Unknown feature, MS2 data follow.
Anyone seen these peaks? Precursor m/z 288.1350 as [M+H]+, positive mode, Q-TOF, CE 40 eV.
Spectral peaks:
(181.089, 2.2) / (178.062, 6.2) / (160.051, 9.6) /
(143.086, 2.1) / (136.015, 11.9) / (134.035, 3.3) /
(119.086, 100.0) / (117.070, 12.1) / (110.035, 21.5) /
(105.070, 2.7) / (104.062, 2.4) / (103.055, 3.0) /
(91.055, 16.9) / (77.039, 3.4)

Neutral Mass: 287.1270
Precursor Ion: C15H18N3O3+
Fragments: 119.086 C9H11+; 110.035 C4H4N3O+; 91.055 C7H7+
Diagnostic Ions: 91.055 = benzyl/tropylium; 77.039 = phenyl
Formula: C15H17N3O3
Rdbe: 9
Groups: carboxylic acid, amide, benzene ring, pyrazole
Smiles: Cc1ccccc1C(C)CC(=O)Nc1cc(C(=O)O)n[nH]1
